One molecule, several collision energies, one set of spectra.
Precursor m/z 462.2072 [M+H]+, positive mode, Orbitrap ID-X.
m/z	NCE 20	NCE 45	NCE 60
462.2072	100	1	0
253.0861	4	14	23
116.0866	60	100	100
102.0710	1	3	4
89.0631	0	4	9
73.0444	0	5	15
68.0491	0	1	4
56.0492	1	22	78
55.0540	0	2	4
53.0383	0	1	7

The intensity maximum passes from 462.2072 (C28H29FNO4+) at low energy to 116.0866 (C6H11FN+) at high energy.
What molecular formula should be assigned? C28H28FNO4
Structure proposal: CC1=C(c2cccc(O)c2)C(c2ccc(OCCN3CC(CF)C3)cc2)Oc2ccc(O)cc21
